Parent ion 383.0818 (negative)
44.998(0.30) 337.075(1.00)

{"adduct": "[M+HCOO]-", "formula": "C17H14N4O2S", "rdbe": "13", "groups": "amide, benzene ring, furan, pyrazole, thiazole", "smiles": "O=C(NCC(c1ccco1)n1cccn1)c1ccc2ncsc2c1", "instrument": "Orbitrap ID-X", "collision_energy": "NCE 15%"}
